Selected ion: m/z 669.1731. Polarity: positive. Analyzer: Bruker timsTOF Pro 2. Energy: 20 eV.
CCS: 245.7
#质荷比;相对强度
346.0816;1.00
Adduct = [2M+Na]+
Neutral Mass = 323.0915
Formula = C12H16F3N3O2S
Rdbe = 5
